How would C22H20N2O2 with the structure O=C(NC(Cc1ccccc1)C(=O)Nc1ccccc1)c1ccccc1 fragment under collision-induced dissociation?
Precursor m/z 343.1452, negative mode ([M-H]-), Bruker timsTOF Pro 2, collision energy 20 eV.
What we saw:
{"ms2": [[120.0452, 11, "C7H6NO-"], [222.0922, 100, "C15H12NO-"], [250.0881, 13, "C16H12NO2-"], [252.0911, 6, "C15H12N2O2-"], [343.1457, 73, "C22H19N2O2-"]]}
CCS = 185.7
